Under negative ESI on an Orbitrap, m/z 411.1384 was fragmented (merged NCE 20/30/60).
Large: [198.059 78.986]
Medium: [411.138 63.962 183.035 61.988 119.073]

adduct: [M-H]-
fragments: 198.059 C9H12NO2S-, 183.035 C8H9NO2S-, 119.073 C8H9N-, 78.986 CH3O2S-, 63.962 O2S-
formula: C22H24N2O4S
rdbe: 12
smiles: Cc1ccc(N(Cc2ccc(C(=O)NCc3ccco3)cc2)S(C)(=O)=O)cc1C
